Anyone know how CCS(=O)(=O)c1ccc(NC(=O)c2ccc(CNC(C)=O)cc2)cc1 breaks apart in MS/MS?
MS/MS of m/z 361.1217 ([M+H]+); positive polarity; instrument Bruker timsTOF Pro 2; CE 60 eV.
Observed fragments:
77.0386 38
79.0542 48
89.0387 353
90.0466 999
105.0337 59
106.0656 119
107.0497 23
116.0496 31
118.0418 354
134.0607 105
164.0630 24
176.0718 59
180.0813 153
181.0888 141
190.0662 53
191.0727 50
208.0759 127
209.0823 67
